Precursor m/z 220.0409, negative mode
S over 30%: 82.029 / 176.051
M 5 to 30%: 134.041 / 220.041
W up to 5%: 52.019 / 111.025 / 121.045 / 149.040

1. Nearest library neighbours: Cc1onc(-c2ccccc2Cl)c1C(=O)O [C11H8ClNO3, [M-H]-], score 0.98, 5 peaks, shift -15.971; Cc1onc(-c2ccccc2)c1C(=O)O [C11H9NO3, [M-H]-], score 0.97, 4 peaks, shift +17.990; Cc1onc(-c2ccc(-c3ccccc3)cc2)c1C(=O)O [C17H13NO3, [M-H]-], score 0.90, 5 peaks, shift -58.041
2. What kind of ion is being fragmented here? [M-H]-
3. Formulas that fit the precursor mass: C7H7N7S (-0.8 ppm), C6H9ClFN5O (+1.0 ppm), C14H7NO2 (+2.3 ppm), C11H8FNO3 (-2.9 ppm); 7 CHNOPSFCl formulas within 5 ppm
4. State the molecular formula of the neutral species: C11H8FNO3
5. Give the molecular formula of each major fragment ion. 176.051 C10H7FNO-; 134.041 C8H5FN-; 82.029 C4H4NO-
6. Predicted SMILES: O=C(O)c1c(-c2ccc(F)cc2)noc1C
7. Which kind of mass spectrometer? Orbitrap ID-X
8. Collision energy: NCE 15%
